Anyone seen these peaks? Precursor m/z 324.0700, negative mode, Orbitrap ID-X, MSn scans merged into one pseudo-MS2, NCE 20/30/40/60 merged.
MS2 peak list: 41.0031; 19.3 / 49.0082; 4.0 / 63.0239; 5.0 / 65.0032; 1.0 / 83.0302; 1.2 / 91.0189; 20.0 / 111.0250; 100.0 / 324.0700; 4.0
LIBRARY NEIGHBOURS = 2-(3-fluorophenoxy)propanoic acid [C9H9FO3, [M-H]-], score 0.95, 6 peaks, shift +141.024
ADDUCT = [M-H]-
CANDIDATE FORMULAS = C8H19ClF2N3O4P (+0.9 ppm), C11H15N7OS2 (-2.1 ppm), C15H16FNO4S (-3.5 ppm); 35 CHNOPSFCl formulas within 5 ppm
FORMULA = C15H16FNO4S
FRAGMENTS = 111.0250 C6H4FO-; 91.0189 C6H3O-; 41.0031 C2HO-
GROUPS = methoxy; aniline nitrogen; sulfonamide; benzene ring; aryl fluoride
SMILES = COc1ccccc1NS(=O)(=O)CCOc1ccc(F)cc1
